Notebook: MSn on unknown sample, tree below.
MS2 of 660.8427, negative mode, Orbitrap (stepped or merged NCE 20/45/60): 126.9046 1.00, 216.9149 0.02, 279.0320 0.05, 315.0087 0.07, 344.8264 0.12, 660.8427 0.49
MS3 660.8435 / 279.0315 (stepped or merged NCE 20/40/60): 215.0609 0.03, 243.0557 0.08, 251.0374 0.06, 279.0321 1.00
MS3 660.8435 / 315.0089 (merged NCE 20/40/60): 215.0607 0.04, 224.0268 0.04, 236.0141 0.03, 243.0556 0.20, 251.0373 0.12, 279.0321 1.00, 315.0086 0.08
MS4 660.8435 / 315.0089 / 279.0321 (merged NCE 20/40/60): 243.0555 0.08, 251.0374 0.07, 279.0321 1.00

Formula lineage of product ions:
C22H13Cl2I2N2O2-, minus C6H5ClI2O gives C16H8ClN2O-
C22H13Cl2I2N2O2-, minus C6H4I2O gives C16H9Cl2N2O-, minus ClH gives C16H8ClN2O-
- PRECURSOR_TYPE: [M-H]-
- Molecular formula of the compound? C22H14Cl2I2N2O2
- Which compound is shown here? Closantel
- Proposed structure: Ic1cc(I)cc(C(=O)Nc2cc(Cl)c(C(C#N)c3ccc(Cl)cc3)cc2C)c1O
